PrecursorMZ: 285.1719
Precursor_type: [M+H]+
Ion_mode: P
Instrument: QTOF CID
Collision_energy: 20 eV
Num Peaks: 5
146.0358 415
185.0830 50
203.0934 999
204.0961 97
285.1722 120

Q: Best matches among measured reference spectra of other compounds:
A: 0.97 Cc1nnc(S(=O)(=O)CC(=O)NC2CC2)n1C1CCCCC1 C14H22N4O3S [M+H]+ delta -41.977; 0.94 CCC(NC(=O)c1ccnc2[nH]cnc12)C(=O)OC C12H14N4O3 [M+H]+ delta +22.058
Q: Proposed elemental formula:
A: C16H20N4O
Q: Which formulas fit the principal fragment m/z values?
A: 203.0934 C10H11N4O+, 185.0830 C10H9N4+, 146.0358 C7H4N3O+
Q: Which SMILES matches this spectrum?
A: O=C(c1cn2cccnc2n1)N(C1CCCCC1)C1CC1
